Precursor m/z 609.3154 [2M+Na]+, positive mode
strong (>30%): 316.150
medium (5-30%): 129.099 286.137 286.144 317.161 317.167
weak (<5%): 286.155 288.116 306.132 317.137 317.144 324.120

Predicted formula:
C16H23NO4
What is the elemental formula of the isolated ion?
C32H46N2NaO8+
Main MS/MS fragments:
316.150 C16H23NNaO4+
Give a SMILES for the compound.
CCC(CC)(CO)CNC(=O)c1ccc2c(c1)COCO2
Putative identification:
N-(2,2-diethyl-3-hydroxypropyl)-2,4-dihydro-1,3-benzodioxine-6-carboxamide
Instrument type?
Bruker timsTOF Pro 2
Collision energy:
60 eV
Collision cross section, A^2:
252.1
